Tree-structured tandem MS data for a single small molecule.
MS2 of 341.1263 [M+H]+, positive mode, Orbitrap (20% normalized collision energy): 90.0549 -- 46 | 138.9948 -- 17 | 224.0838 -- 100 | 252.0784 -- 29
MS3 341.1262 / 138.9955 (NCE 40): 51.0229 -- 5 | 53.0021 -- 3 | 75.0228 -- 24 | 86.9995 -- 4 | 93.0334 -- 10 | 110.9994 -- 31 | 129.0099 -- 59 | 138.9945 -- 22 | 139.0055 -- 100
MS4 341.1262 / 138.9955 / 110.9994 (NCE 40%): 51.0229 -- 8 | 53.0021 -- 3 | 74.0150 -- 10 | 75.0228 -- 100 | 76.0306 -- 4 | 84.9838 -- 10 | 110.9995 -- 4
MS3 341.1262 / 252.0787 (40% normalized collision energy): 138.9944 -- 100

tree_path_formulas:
C16H22ClN2O4+, minus C9H18N2O3 gives C7H4ClO+, minus CO gives C6H4Cl+
C16H22ClN2O4+, minus C3H7NO2 gives C13H15ClNO2+
Q: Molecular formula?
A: C16H21ClN2O4
Q: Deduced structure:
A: CC(C)CC(NC(=O)c1ccc(Cl)cc1)C(=O)NCCC(=O)O
